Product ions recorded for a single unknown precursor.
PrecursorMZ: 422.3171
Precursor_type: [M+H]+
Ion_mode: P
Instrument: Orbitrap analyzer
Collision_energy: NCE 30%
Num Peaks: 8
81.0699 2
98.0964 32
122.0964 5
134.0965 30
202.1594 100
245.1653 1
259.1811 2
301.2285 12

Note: [M+H]+ assumed; M = 422.3171 - 1.0073 = 421.3098 Da.
11 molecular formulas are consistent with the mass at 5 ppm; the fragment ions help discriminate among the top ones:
C27H39N3O +1.2 ppm, 100%
C24H40FN3O2 -1.5 ppm, 100%
C25H44NO2P -2.7 ppm, 98%
C26H44ClNO -3.1 ppm, 92%
C20H36FN9 +4.9 ppm, 92%
Tie-break: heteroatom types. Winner C27H39N3O (+1.2 ppm, RDBE 10); runner-up C24H40FN3O2 needs more element kinds.
Top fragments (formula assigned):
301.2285 C19H29N2O+, loss of C8H11N
202.1594 C14H20N+, loss of C13H20N2O
134.0965 C9H12N+, loss of C18H28N2O
122.0964 C8H12N+, loss of C19H28N2O
98.0964 C6H12N+, loss of C21H28N2O
Q: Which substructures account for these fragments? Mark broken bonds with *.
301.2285 *C1(CNC(=O)Nc2c(C(C)C)cccc2C(C)C)CCCC1
202.1594 *CC1(c2ccc(N(C)C)cc2)CCCC1
122.0964 *c1ccc(N(C)C)cc1
98.0964 *NCC1(*)CCCC1
Which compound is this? Nevanimibe, C27H39N3O, SMILES c1cc(C(C)C)c(NC(=O)NCC2(c3ccc(N(C)C)cc3)CCCC2)c(C(C)C)c1.
Structural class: N-phenylureas
